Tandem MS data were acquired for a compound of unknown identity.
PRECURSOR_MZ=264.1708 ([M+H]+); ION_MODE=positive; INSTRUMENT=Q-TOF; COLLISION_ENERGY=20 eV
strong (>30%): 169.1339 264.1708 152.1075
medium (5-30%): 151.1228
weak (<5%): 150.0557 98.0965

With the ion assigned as [M+H]+, the free molecule has mass 264.1708 - 1.0073 = 263.1635.
Got 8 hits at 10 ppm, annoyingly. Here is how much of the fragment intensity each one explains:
C14H21N3O2 +0.6 ppm, 100%
C11H22FN3O3 -3.8 ppm, 70%
C7H18FN9O +6.4 ppm, 28%
Chosen: C14H21N3O2. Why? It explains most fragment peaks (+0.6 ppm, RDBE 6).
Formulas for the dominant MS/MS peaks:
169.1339 C9H17N2O+, loss of C5H5NO
152.1075 C9H14NO+, loss of C5H8N2O
151.1228 C9H15N2+, loss of C5H7NO2
150.0557 C8H8NO2+, loss of C6H14N2
Cleavage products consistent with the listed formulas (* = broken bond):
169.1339 *CCC(=O)N1CCCCC1CN
152.1075 *CCC(=O)N1CCCCC1C*
150.0557 *C(=O)CCn1ccccc1=O
Verdict: NCC1CCCCN1C(=O)CCn1ccccc1=O (formula C14H21N3O2).
